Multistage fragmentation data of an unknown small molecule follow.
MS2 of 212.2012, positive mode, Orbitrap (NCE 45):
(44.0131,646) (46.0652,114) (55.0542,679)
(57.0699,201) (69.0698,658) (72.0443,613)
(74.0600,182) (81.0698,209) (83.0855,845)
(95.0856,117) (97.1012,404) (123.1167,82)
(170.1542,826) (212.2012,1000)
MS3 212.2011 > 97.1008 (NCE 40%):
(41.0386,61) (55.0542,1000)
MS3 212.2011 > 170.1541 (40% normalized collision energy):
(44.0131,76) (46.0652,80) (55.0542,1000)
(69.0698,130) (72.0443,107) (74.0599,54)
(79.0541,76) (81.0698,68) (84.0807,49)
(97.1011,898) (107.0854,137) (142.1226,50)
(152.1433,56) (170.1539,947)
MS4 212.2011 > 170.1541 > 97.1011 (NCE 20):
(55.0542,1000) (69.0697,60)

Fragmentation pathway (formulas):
C13H26NO+ -(C6H13NO)-> C7H13+
C13H26NO+ -(C3H6)-> C10H20NO+ -(C3H7NO)-> C7H13+
- What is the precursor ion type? [M+H]+
- Assigned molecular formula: C13H25NO
- SMILES: C1CC(C)CC(C(=O)NCC)C1C(C)C
- Which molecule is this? Ethyl menthane carboxamide
